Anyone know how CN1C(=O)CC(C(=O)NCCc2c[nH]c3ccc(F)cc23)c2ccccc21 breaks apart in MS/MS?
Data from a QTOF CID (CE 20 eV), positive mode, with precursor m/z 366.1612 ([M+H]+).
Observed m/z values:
**MAJOR (>30%)** 162.072 [C10H9FN+]; 366.162 [C21H21FN3O2+]
**MODERATE (5-30%)** 160.076; 188.072 [C11H10NO2+]; 205.098 [C11H13N2O2+]
**MINOR (<5%)** 179.099 [C10H12FN2+]; 348.151 [C21H19FN3O+]
Ion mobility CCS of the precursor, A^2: 178.5
